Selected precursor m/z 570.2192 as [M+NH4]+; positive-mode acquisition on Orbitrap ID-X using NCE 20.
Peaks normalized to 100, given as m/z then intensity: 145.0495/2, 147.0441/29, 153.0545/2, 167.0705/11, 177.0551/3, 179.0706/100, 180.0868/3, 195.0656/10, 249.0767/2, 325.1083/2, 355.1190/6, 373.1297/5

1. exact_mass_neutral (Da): 552.1843
2. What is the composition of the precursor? C26H36NO13+
3. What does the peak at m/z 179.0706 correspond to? C10H11O3+
4. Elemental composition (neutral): C26H32O13
5. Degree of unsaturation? 11
6. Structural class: Lignan glycosides
7. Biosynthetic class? Shikimates and Phenylpropanoids > Lignans > Furofuranoid lignans
8. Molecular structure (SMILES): COc1cc(C2OCC3(O)C(c4ccc(OC5OC(CO)C(O)C(O)C5O)c(OC)c4)OCC23O)ccc1O
9. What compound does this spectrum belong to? Prinsepiol-4-O-Beta-D-Glucopyranoside
10. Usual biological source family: Caprifoliaceae
